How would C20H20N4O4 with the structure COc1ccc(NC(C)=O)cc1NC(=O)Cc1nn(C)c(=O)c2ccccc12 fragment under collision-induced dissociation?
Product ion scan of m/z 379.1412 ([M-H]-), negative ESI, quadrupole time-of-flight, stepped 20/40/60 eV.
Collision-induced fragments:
102.035 112 C7H4N-
158.048 115 C9H6N2O-
173.072 452 C10H9N2O-
175.015 726
190.038 546 C9H6N2O3-
205.062 999 C10H9N2O3-
379.142 104 C20H19N4O4-
